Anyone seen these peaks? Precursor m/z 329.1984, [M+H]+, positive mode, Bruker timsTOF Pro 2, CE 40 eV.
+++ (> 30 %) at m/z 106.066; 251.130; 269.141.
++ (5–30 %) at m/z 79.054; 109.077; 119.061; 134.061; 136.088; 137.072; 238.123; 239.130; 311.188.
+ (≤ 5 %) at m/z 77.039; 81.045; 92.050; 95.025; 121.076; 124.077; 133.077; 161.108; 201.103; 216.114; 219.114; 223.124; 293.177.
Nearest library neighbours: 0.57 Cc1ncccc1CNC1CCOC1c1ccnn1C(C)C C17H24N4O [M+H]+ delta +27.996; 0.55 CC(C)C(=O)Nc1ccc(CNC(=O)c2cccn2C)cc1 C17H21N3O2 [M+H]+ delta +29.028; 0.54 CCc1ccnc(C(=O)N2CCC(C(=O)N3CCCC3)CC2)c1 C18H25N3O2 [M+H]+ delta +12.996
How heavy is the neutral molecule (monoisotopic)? 328.1899
What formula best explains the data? C18H24N4O2
Give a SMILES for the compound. Cc1cnc(C(=O)NC2CCOC2c2ccnn2C(C)C)cc1C
